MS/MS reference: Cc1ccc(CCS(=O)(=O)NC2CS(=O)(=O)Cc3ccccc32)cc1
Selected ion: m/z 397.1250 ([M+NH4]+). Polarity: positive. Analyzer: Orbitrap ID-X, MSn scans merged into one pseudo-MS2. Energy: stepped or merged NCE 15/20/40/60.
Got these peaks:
[91.054 418] C7H7+,
[115.054 506] C9H7+,
[116.062 317] C9H8+,
[117.070 508] C9H9+,
[119.085 1000] C9H11+,
[134.018 152] C8H6S+,
[135.026 363] C8H7S+,
[151.021 203] C8H7OS+,
[163.021 178] C9H7OS+,
[181.032 673] C9H9O2S+,
[183.047 786] C9H11O2S+,
[200.074 366] C9H14NO2S+
